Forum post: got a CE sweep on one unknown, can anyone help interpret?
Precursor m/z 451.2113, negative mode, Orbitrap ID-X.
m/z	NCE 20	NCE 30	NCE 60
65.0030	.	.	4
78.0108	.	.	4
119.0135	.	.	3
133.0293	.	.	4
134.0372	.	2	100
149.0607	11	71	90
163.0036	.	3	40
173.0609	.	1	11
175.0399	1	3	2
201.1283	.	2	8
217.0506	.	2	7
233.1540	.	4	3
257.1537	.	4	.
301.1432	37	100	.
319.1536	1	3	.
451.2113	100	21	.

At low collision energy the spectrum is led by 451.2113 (C27H31O6-); at high energy, 134.0372 (C8H6O2-) takes over.
1. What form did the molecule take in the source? [M-H]-
2. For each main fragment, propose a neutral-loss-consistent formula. 301.1432 C18H21O4-; 173.0609 C11H9O2-; 163.0036 C8H3O4-; 149.0607 C9H9O2-; 134.0372 C8H6O2-
3. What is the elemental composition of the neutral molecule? C27H32O6
4. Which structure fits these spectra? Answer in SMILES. C=C(C)C(CC=C(C)C)Cc1c(O)cc(OC)c2c1OC(c1ccc(O)cc1OC)CC2=O
5. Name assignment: (2S)-2'-methoxykurarinone
6. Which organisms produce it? Sophora flavescens, Megaselia flavescens
